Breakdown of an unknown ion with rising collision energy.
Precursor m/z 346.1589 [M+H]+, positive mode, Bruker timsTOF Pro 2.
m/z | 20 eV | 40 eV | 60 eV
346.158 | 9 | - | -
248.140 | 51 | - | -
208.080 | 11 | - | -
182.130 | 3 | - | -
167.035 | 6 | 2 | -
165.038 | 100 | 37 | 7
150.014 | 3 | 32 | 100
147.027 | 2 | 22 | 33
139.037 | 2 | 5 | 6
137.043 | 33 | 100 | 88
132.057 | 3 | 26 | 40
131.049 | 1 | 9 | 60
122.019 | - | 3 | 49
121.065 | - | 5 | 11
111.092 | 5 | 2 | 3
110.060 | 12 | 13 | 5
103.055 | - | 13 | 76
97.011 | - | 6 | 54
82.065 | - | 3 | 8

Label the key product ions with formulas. 248.140 C13H18N3O2+, 208.080 C11H14NOS+, 165.038 C9H9OS+, 147.027 C9H7S+, 137.043 C8H9S+, 132.057 C7H6N3+, 122.019 C7H6S+, 110.060 C6H8NO+. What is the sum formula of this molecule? C18H23N3O2S. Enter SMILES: Cc1ccc(C2CC2C(=O)NC(C)c2nc(C3CCCC3)no2)s1.
